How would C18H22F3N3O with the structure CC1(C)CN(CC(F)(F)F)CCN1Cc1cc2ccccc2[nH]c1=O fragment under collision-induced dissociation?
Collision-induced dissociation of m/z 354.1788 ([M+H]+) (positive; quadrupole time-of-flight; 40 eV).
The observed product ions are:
158.060 (100, C10H8NO+), 130.065 (17, C9H8N+)
